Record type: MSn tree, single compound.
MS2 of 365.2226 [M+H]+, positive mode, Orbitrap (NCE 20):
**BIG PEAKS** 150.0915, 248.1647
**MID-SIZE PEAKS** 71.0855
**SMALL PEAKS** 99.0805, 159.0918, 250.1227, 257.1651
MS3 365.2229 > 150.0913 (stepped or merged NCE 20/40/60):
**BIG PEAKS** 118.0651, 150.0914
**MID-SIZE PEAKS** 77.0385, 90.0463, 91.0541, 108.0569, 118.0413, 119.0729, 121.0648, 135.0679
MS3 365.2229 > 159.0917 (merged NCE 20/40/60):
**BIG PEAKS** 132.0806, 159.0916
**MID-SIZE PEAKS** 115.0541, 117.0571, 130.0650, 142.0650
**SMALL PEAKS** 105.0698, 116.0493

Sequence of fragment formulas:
C23H29N2O2+ -(C14H17NO)-> C9H12NO+
C23H29N2O2+ -(C13H18O2)-> C10H11N2+
1. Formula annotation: C23H28N2O2
2. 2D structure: c12ccccc1c(C(CNC(=O)C(CC)CC)c1ccc(OC)cc1)c[nH]2
